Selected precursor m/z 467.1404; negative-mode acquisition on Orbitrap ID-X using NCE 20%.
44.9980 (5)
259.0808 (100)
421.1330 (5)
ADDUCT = [M+HCOO]-
CANDIDATE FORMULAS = C17H26O12 (-0.5 ppm), C10H25F2N8O4PS (-0.8 ppm), C14H23F5N4O3S (+2.6 ppm), C20H24FN2O5P (+3.6 ppm), C19H20F2N4O5 (+4.8 ppm); 103 CHNOPSFCl formulas within 5 ppm
FORMULA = C17H26O12
FRAGMENTS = 44.9980 CHO2-
RDBE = 5
NP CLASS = Terpenoids > Monoterpenoids > Iridoids monoterpenoids
GROUPS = ester, alcohol, methoxy, glycoside
SMILES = COC(=O)C1=COC(OC2OC(CO)C(O)C(O)C2O)C2C(CO)C(O)C(O)C12
REPORTED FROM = Nyctanthes arbor-tristis, Morinda coreia
